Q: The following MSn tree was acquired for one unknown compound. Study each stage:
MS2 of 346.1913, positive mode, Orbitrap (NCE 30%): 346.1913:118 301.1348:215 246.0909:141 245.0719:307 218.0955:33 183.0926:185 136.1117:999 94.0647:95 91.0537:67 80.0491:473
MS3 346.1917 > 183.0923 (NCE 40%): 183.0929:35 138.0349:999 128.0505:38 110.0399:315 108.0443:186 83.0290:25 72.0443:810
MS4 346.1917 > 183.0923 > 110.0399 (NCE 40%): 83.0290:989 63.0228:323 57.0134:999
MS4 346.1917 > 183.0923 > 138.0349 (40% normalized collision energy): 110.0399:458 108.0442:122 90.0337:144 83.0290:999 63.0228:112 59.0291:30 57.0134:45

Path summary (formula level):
C19H25FN3O2+ -(C10H13NO)-> C9H12FN2O+ -(C3H7NO)-> C6H5FN+
C19H25FN3O2+ -(C10H13NO)-> C9H12FN2O+ -(C2H7N)-> C7H5FNO+
Question: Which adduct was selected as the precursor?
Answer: [M+H]+
Question: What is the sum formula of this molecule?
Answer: C19H24FN3O2
Question: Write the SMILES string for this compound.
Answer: CC(C)CC(C(=O)Nc1ccc(F)c(C(=O)N(C)C)c1)n1cccc1
Question: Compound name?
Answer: 2-fluoro-N,N-dimethyl-5-{[4-methyl-2-(1H-pyrrol-1-yl)pentanoyl]amino}benzamide
